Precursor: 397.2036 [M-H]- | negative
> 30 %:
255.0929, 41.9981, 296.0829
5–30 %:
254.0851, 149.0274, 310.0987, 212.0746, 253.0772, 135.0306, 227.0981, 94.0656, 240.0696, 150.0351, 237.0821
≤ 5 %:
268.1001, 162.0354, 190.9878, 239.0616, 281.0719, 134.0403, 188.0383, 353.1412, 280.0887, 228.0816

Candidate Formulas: C25H26N4O (+0.5 ppm), C25H34S2 (+1.7 ppm), C15H35N4O4PS (-2.0 ppm), C22H27FN4O2 (-2.3 ppm), C12H31ClN10OS (+4.3 ppm); 40 CHNOPSFCl formulas within 5 ppm
Formula: C22H27FN4O2
Diagnostic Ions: 41.9981 = cyanate
Rdbe: 11
Class: Indolines
Groups: amide, lactam, tertiary amine, benzene ring, aryl fluoride
Name: Sunitinib
Smiles: CCN(CC)CCNC(=O)c1c(C)[nH]c(C=C2C(=O)Nc3ccc(F)cc32)c1C
Instrument: Orbitrap ID-X
Collision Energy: 60% (normalized)
